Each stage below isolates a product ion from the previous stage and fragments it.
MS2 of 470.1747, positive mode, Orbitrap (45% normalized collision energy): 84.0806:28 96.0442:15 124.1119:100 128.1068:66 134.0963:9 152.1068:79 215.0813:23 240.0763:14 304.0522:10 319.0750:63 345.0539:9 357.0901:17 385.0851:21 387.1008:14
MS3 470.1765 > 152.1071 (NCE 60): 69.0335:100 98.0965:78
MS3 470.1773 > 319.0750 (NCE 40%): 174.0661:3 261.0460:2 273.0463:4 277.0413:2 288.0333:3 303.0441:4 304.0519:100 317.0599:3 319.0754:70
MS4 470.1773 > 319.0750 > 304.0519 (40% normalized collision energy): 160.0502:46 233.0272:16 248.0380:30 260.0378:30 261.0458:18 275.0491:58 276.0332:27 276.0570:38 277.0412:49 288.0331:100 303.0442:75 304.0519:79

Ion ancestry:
C24H26ClFN5O2+ -(C15H12ClFN4O)-> C9H14NO+
- So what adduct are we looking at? [M+H]+
- Formula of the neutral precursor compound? C24H25ClFN5O2
- Annotation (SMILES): COc1cc2ncnc(Nc3ccc(F)c(Cl)c3)c2cc1NC(=O)C=CCN1CCCCC1
- Which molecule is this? Dacomitinib
